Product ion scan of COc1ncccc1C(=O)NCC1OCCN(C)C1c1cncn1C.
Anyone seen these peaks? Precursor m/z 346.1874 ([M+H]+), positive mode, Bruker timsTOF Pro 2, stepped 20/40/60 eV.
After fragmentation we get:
  78.0344(0.04)
  83.0614(0.06)
  95.0612(0.05)
  96.0687(0.06)
  109.0768(0.07)
  112.0765(0.93)
  125.0717(0.50)
  136.0401(0.54)
  137.0718(0.06)
  182.1296(0.35)
  194.1296(0.18)
  250.1191(0.10)
  264.1349(0.03)
  289.1306(0.57)
  315.1464(0.05)
  346.1876(1.00)
